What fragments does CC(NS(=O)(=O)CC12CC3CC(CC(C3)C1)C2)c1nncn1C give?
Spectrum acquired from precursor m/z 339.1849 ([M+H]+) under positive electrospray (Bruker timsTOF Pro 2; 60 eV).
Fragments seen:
large [>30%]: 77.039; 79.055 [C6H7+]; 81.070 [C6H9+]; 84.056 [C3H6N3+]; 91.055; 93.070 [C7H9+]; 107.086 [C8H11+]; 149.133 [C11H17+]
CCS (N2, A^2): 184.7
